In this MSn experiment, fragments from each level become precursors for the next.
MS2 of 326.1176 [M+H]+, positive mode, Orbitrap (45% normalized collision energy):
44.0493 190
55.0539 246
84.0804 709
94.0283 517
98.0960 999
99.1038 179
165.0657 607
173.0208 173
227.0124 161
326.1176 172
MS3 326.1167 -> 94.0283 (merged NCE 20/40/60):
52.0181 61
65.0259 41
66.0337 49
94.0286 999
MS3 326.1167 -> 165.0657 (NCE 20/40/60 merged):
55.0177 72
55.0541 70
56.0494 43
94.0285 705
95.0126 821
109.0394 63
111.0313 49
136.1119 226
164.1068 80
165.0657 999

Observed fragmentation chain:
C14H20N3O4S+ -(C6H11NO2S)-> C8H9N2O2+
Question: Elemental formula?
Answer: C14H19N3O4S
Question: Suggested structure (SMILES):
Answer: CCc1nnc(-c2ccc(S(=O)(=O)N3CCCC(C)C3)o2)o1
Question: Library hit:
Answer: 1-{[5-(5-ETHYL-1,3,4-OXADIAZOL-2-YL)FURAN-2-YL]SULFONYL}-3-METHYLPIPERIDINE
